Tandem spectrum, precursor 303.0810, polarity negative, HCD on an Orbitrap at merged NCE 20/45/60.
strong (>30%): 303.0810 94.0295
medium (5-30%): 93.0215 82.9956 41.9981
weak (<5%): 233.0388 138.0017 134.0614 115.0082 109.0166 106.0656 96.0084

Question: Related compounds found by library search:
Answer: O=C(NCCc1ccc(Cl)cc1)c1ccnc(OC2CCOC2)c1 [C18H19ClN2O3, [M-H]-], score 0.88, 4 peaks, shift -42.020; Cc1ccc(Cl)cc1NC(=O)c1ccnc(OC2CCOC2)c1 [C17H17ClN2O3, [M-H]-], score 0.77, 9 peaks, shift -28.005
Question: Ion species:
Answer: [M-H]-
Question: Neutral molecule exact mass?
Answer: 304.0882
Question: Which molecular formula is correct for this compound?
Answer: C15H16N2O3S
Question: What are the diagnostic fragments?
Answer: 41.9981 = cyanate
Question: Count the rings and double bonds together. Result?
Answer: 9
Question: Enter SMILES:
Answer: O=C(NCc1cccs1)c1ccnc(OC2CCOC2)c1
